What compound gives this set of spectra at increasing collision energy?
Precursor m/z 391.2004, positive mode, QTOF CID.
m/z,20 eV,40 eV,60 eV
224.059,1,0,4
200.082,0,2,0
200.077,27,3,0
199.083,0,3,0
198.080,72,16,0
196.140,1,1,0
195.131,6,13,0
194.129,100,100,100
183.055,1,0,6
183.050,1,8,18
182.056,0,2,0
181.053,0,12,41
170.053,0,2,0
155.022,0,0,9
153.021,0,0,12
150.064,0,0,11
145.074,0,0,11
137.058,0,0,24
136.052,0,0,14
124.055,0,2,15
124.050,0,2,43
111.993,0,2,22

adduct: [M+H]+
formula: C19H27ClN6O
smiles: CC(C)CCc1cc(NC(=O)NC2CCN(c3ncccc3Cl)C2)n(C)n1
